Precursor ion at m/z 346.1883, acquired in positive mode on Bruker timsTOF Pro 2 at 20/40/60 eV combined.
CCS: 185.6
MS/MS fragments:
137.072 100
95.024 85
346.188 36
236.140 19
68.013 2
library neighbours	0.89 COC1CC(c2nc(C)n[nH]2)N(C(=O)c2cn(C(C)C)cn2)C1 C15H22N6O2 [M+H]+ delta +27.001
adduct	[M+H]+
neutral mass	345.1801
formula	C17H23N5O3
smiles	CC1OCCN(C(=O)c2cn(C(C)C)cn2)C1c1nc(C2CC2)no1
